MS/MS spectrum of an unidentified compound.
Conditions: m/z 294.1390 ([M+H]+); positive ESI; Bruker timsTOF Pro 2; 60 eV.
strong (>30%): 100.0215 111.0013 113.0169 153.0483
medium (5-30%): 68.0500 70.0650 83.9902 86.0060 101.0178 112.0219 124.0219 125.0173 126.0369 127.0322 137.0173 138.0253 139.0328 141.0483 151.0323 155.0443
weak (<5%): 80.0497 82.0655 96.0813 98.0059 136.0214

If [M+H]+ is correct, the neutral compound is 294.1390 - 1.0073 = 293.1317 Da.
Candidate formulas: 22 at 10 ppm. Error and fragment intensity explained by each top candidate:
C10H20FN5O2S -1.5 ppm, 95%
C13H19N5OS +2.4 ppm, 99%
C11H24N3O2PS -3.3 ppm, 94%
C10H17F2N5O3 +6.1 ppm, 99%
In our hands C13H19N5OS and C10H17F2N5O3 covered the product ions equally; we went with C13H19N5OS (+2.4 ppm, RDBE 7).
Assign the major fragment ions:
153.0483 C7H9N2S+, loss of C6H11N3O
141.0483 C6H9N2S+, loss of C7H11N3O
138.0253 C6H6N2S+, loss of C7H14N3O
127.0322 C5H7N2S+, loss of C8H13N3O
125.0173 C5H5N2S+, loss of C8H15N3O
113.0169 C4H5N2S+, loss of C9H15N3O
111.0013 C4H3N2S+, loss of C9H17N3O
86.0060 C3H4NS+, loss of C10H16N4O
70.0650 C4H8N+, loss of C9H12N4OS
Identity: 1-[(5-ethyl-1,2,4-oxadiazol-3-yl)methyl]-4-(1,3-thiazol-2-yl)-1,4-diazepane, C13H19N5OS, structure CCc1nc(CN2CCCN(c3nccs3)CC2)no1.
